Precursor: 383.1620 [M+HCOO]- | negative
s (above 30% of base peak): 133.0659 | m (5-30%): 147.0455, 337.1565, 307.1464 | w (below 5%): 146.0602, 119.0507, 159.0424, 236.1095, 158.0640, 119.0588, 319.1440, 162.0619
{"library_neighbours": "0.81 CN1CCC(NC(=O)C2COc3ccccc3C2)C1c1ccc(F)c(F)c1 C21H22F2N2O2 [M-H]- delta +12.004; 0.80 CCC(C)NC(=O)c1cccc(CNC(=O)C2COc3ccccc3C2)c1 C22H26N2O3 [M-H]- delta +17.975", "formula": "C20H22N2O3", "groups": "amide, benzene ring", "smiles": "CCNC(=O)c1cccc(CNC(=O)C2COc3ccccc3C2)c1", "instrument": "Bruker timsTOF Pro 2", "collision_energy": "40 eV", "ccs": "194.4"}
